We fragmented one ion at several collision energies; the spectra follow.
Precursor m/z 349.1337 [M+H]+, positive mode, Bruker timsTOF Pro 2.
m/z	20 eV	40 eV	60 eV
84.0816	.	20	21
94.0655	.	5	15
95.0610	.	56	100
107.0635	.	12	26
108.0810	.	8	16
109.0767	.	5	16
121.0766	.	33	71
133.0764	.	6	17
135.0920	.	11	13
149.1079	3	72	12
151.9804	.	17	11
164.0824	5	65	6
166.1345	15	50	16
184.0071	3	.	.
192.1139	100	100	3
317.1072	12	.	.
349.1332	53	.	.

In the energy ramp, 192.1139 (C10H14N3O+) starts as the base peak and 95.0610 (C5H7N2+) ends as it.
{"fragments": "317.1072 C15H17N4O2S+; 192.1139 C10H14N3O+; 166.1345 C9H16N3+; 164.0824 C8H10N3O+; 151.9804 C6H2NO2S+; 149.1079 C9H13N2+; 135.0920 C8H11N2+; 133.0764 C8H9N2+", "formula": "C16H20N4O3S", "smiles": "COC(=O)c1csc(NC(=O)N2CCC(c3ccnn3C)CC2)c1"}
